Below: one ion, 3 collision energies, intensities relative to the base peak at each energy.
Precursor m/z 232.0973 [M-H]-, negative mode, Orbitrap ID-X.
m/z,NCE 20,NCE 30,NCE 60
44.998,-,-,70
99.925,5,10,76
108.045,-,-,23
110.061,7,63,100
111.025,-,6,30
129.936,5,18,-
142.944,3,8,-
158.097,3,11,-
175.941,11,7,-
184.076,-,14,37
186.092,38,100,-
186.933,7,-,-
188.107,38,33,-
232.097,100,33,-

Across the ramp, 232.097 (C13H14NO3-) is the base peak at the low end and 110.061 (C6H8NO-) at the high end.
FRAGMENTS	188.107 C12H14NO-; 186.092 C12H12NO-; 184.076 C12H10NO-; 158.097 C11H12N-; 110.061 C6H8NO-; 108.045 C6H6NO-; 44.998 CHO2-
FORMULA	C13H15NO3
SMILES	O=C(O)C1CCCCN1C(=O)c1ccccc1
NAME	1-benzoylpiperidine-2-carboxylic acid
